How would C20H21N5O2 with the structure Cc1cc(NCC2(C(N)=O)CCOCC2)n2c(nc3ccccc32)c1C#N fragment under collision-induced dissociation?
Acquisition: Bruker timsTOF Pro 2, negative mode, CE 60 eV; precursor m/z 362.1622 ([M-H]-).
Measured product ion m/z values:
mz: 98.0246; 98.0611; 108.0451; 110.0610; 126.0548; 128.0712; 156.0566; 179.0626; 180.0554; 193.0642; 206.0719; 220.0754; 221.0831; 232.0758; 233.0837; 235.1010
abundance: 3; 26; 24; 20; 25; 18; 95; 3; 10; 18; 44; 6; 24; 6; 100; 8
ion: C4H4NO2-; C5H8NO-; C6H6NO-; C6H8NO-; C6H8NO2-; C6H10NO2-; -; C12H7N2-; -; -; C13H8N3-; -; C13H9N4-; -; C14H9N4-; C14H11N4-
CCS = 190.9
